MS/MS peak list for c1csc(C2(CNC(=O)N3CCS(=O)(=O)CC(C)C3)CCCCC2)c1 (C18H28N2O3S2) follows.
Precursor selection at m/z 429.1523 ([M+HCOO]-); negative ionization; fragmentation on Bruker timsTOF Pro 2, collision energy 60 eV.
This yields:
<63.961, 359> O2S-, <64.970, 103> HO2S-, <78.984, 57>, <98.097, 147> C6H12N-, <162.058, 999> C6H12NO2S-.
